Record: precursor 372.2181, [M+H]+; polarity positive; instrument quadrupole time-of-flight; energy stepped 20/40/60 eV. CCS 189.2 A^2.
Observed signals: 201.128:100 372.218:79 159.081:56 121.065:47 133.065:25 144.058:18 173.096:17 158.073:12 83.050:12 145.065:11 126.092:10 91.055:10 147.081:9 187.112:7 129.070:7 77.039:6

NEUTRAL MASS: 371.2097
FRAGMENTS: 201.128 C14H17O+, 159.081 C11H11O+, 121.065 C8H9O+
FORMULA: C22H29NO4
GROUPS: amide, methoxy, benzene ring, morpholine
SMILES: c1cc(OC)ccc1C1(C(=O)N2CCOC3(CCOC3)C2)CC2(CCC2)C1
NAME: 9-[2-(4-methoxyphenyl)spiro[3.3]heptane-2-carbonyl]-2,6-dioxa-9-azaspiro[4.5]decane
